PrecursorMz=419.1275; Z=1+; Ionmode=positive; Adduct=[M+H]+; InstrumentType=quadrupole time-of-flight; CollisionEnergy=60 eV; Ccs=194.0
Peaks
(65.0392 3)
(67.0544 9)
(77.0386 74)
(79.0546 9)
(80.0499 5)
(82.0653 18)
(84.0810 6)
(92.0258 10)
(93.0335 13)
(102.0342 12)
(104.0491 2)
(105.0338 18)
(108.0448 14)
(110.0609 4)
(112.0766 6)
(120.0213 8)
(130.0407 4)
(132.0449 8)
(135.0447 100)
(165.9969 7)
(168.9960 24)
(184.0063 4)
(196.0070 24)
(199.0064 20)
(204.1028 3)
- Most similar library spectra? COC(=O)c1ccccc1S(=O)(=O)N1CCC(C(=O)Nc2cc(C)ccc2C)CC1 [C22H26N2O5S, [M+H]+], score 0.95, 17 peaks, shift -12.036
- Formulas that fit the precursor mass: C20H22N2O6S (+0.9 ppm), C12H18F4N6O6 (-5.2 ppm), C16H15F5N6O2 (+6.1 ppm), C9H23F4N6O4PS (+6.5 ppm); 217 CHNOPSFCl formulas within 10 ppm
- Candidate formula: C20H22N2O6S
- Precursor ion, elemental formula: C20H23N2O6S+
- Which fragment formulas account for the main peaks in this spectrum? 168.9960 C7H5O3S+, 135.0447 C8H7O2+, 77.0386 C6H5+
- Identify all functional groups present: ester, amide, phenol, methoxy, sulfonamide, benzene ring, piperidine
- Give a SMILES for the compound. COC(=O)c1ccccc1S(=O)(=O)N1CCC(C(=O)Nc2cccc(O)c2)CC1
